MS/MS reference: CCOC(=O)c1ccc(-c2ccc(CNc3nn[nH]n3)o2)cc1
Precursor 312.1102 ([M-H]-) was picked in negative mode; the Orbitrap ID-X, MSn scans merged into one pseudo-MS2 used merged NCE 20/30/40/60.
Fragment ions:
         M/Z    Rel. Int.   annotation
--------------------------------------
     41.0031           12        C2HO-
     41.0143           29
     42.0093            8
     83.0232           21        CHN5-
    156.0580            8      C11H8O-
    241.0618           21
    269.0930          100
    312.1095           44  C15H14N5O3-
